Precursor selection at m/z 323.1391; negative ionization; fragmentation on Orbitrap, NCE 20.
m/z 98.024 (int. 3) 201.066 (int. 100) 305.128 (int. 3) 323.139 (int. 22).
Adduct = [M-H]-
Formula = C19H20N2O3
Smiles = COc1ccc(CC(C)(O)CNC(=O)c2cccc(C#N)c2)cc1
